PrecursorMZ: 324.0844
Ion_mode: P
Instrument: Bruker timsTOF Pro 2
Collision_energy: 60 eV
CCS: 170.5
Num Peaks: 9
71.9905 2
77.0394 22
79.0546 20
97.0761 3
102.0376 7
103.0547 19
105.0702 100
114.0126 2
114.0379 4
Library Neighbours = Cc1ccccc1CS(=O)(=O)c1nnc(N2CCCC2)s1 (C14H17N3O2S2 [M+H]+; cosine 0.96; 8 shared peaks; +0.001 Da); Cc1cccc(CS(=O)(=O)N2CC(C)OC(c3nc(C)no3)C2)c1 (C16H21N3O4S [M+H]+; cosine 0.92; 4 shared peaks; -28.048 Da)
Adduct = [M+H]+
Candidate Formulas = C11H18NO8P (+0.4 ppm), C22H13NS (+0.8 ppm), C14H17N3O2S2 (+2.8 ppm), C11H15F2N3O4S (+6.2 ppm), C15H18NO3PS (+8.1 ppm); 73 CHNOPSFCl formulas within 10 ppm
Formula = C14H17N3O2S2
Groups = sulfone, benzene ring, pyrrolidine
Smiles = O=S(=O)(Cc1ccc(C)cc1)c1nnc(N2CCCC2)s1
